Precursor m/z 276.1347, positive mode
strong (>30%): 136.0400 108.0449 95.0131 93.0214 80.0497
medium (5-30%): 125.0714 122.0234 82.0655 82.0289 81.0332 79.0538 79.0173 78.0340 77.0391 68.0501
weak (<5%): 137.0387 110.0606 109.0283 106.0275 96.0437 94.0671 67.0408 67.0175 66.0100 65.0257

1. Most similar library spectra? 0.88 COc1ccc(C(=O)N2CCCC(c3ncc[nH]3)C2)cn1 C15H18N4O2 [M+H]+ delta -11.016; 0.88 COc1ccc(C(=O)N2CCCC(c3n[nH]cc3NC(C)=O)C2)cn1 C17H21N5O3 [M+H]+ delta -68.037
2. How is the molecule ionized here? [M+H]+
3. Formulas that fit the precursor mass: C14H17N3O3 (+1.6 ppm), C12H19F2N3S (+2.4 ppm), C11H18FN3O4 (-2.6 ppm), C10H21F3NO2P (+4.4 ppm); 16 CHNOPSFCl formulas within 10 ppm
4. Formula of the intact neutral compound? C14H17N3O3
5. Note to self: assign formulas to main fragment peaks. 136.0400 C7H6NO2+, 125.0714 C6H9N2O+, 108.0449 C6H6NO+, 93.0214 C5H3NO+, 80.0497 C5H6N+
6. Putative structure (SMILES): COc1ccc(C(=O)N2C3CCC2CC(=O)NC3)cn1
7. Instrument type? Bruker timsTOF Pro 2
8. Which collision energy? 60 eV
9. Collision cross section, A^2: 163.0
